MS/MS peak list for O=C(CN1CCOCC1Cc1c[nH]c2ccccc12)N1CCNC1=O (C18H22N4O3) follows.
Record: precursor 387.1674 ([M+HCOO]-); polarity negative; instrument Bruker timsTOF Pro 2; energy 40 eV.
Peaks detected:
142.0658 (18, C10H8N-), 170.0595 (2, C11H8NO-), 298.1561 (100, C17H20N3O2-), 341.1643 (17, C18H21N4O3-)
